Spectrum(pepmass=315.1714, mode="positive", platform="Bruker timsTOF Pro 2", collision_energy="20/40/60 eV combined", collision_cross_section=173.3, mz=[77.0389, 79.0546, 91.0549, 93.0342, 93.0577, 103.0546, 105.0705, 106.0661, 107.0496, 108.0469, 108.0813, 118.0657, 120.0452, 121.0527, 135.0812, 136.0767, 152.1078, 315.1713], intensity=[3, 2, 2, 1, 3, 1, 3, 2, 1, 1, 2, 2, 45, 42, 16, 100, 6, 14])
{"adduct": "[M+H]+", "formula": "C18H22N2O3", "smiles": "COc1ccc(CCNC(=O)CNc2ccccc2OC)cc1"}
